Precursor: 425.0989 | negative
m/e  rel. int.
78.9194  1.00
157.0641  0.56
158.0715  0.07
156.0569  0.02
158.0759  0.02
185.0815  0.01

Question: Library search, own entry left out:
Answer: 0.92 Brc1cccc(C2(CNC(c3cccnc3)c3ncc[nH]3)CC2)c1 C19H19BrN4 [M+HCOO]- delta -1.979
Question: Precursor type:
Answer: [M-H]-
Question: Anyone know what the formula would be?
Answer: C21H23BrN4O
Question: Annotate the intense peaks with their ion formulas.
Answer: 158.0715 C9H8N3-; 157.0641 C11H9O-; 78.9194 Br-
Question: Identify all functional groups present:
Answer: secondary amine, benzene ring, pyridine, imidazole, aryl bromide
Question: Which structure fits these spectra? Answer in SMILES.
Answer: Brc1ccc(C2(CNC(c3cccnc3)c3ncc[nH]3)CCOCC2)cc1
Question: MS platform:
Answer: Bruker timsTOF Pro 2
Question: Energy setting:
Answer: 60 eV
Question: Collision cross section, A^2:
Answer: 197.7
